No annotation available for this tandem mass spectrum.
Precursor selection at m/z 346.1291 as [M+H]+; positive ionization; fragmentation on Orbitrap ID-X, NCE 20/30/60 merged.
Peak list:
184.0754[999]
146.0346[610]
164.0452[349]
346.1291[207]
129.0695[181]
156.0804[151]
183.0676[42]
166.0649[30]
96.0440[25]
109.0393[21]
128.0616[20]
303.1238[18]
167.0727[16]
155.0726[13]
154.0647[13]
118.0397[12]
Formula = C19H15N5O2
Smiles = O=C(NCc1cccnc1Oc1ccccc1)c1cnn2cccnc12
Name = N-[(2-PHENOXYPYRIDIN-3-YL)METHYL]PYRAZOLO[1,5-A]PYRIMIDINE-3-CARBOXAMIDE
